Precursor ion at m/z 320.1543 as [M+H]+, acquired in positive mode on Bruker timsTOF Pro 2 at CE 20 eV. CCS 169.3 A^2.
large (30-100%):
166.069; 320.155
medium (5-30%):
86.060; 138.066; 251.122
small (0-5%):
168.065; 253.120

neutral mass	319.1467
formula	C15H21N5OS
fragments	251.122 C13H19N2OS+, 166.069 C9H12NS+, 138.066 C6H8N3O+, 86.060 C4H8NO+
rdbe	8
smiles	CC(NC(=O)CCCn1cncn1)c1nc2c(s1)CCCC2
